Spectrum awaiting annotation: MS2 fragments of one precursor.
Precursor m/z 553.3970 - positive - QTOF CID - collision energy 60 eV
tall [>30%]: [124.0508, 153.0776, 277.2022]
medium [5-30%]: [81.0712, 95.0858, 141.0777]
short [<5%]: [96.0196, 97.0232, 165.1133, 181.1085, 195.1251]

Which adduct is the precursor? [2M+H]+
Mass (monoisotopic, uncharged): 276.1950
Formula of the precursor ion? C30H49N8O2+
Fragment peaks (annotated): 277.2022 C15H25N4O+, 153.0776 C6H9N4O+, 141.0777 C5H9N4O+, 124.0508 C5H6N3O+, 95.0858 C7H11+
Fragment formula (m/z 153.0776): C6H9N4O+
Composition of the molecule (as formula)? C15H24N4O
What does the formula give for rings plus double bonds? 6
Groups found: amide; pyrrolidine
Molecular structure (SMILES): CCn1ncc(C(=O)N2CCCC2C2CCCCC2)n1
